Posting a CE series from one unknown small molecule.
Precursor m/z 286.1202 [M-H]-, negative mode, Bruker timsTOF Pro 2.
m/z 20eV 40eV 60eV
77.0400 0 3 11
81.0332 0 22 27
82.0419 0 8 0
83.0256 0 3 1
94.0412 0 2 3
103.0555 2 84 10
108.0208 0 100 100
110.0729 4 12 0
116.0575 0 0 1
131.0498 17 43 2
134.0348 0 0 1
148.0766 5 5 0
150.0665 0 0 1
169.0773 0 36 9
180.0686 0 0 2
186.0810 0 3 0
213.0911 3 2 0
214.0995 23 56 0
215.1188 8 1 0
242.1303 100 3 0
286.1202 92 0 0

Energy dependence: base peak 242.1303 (C14H16N3O-) at low CE -> 108.0208 (C4H2N3O-) at high CE.
1. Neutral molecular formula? C15H17N3O3
2. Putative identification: 4-{2-[(1-ethyl-1H-pyrazol-4-yl)carbamoyl]ethyl}benzoic acid
3. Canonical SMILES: CCn1cc(NC(=O)CCc2ccc(C(=O)O)cc2)cn1
